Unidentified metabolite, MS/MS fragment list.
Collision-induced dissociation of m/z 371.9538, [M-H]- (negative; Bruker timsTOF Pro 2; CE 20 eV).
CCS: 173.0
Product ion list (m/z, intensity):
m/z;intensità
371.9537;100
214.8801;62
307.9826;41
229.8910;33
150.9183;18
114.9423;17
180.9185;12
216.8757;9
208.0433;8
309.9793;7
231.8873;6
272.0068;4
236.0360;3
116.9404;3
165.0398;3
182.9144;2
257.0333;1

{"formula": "C11H13Cl2NO5S2", "smiles": "O=C(O)C(CC1CCOC1)NS(=O)(=O)c1cc(Cl)sc1Cl", "name": "2-(2,5-dichlorothiophene-3-sulfonamido)-3-(oxolan-3-yl)propanoic acid"}
